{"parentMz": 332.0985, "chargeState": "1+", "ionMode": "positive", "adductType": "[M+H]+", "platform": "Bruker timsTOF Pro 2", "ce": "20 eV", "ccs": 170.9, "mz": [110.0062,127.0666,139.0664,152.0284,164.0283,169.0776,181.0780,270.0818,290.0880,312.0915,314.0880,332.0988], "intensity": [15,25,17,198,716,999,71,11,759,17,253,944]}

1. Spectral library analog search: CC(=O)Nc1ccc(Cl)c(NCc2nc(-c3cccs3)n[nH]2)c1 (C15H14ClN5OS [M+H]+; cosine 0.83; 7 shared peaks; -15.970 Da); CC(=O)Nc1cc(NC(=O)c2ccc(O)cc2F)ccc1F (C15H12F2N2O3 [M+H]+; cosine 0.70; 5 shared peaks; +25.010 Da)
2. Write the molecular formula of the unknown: C15H14FN5OS
3. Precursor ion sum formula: C15H15FN5OS+
4. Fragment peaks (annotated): 314.0880 C15H13FN5S+; 290.0880 C13H13FN5S+; 181.0780 C9H10FN2O+; 169.0776 C8H10FN2O+
5. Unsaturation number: 11
6. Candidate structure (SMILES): CC(=O)Nc1ccc(F)c(NCc2nc(-c3cccs3)n[nH]2)c1
7. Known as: N-[4-fluoro-3-({[3-(thiophen-2-yl)-1H-1,2,4-triazol-5-yl]methyl}amino)phenyl]acetamide
